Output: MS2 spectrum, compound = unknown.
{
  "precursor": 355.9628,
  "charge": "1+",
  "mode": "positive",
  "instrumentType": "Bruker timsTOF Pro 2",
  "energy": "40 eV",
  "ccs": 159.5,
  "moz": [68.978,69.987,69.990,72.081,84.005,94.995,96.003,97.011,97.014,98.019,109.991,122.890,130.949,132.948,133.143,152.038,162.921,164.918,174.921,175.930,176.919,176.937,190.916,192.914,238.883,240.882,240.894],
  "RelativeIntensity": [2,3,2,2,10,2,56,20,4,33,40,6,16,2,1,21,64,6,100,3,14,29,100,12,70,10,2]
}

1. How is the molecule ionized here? [M+H]+
2. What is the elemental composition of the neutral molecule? C10H14BrNO4S2
3. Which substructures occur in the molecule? carboxylic acid, sulfonamide, thiophene, aryl bromide
4. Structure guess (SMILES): CCCN(CC(=O)O)S(=O)(=O)c1sc(C)cc1Br
